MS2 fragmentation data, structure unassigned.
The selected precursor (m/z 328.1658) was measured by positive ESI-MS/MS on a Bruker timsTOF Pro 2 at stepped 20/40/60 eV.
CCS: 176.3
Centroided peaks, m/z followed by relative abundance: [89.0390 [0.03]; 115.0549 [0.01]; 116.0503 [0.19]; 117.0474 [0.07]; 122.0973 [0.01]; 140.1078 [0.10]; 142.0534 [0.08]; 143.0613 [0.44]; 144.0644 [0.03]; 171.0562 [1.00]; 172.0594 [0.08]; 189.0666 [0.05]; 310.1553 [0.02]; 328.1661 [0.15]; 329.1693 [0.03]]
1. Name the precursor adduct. [M+H]+
2. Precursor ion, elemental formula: C18H22N3O3+
3. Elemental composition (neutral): C18H21N3O3
4. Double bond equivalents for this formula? 10
5. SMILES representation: O=C(O)CCC1CCCCN1C(=O)c1cccc(-n2cccn2)c1
6. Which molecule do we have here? 3-{1-[3-(1H-pyrazol-1-yl)benzoyl]piperidin-2-yl}propanoic acid
